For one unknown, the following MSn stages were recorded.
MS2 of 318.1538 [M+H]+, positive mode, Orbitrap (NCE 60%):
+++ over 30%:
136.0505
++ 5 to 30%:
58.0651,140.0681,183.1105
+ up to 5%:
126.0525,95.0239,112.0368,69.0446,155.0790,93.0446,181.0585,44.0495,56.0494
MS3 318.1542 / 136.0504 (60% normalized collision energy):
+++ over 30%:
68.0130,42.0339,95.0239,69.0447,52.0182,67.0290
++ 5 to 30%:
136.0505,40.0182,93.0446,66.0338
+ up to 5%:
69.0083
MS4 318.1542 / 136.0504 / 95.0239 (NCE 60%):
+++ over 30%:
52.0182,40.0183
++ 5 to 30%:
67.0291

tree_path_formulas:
C13H19F3N5O+, minus C7H13F3N2 gives C6H6N3O+, minus C2H3N gives C4H3N2O+
FORMULA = C13H18F3N5O
SMILES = Cc1nccc(NC(=O)N2CCCN(CC(F)(F)F)CC2)n1
